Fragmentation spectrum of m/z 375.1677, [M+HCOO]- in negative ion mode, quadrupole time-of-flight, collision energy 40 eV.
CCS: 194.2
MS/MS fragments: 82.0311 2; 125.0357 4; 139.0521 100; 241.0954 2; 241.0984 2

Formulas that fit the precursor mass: C16H30Cl2F2 (+0.7 ppm), C17H22N4O3 (+0.9 ppm), C10H28ClN6O2P (-1.5 ppm), C16H26O7 (+5.0 ppm); 40 CHNOPSFCl formulas within 10 ppm
Chemical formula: C17H22N4O3
Formula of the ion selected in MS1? C18H23N4O5-
Mass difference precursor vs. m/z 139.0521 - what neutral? C12H16N2O3
Functional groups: amide, aniline nitrogen, benzene ring, pyrimidine
Putative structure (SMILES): Cc1cccc(N(CCC(N)=O)Cc2cc(=O)n(C)c(=O)n2C)c1
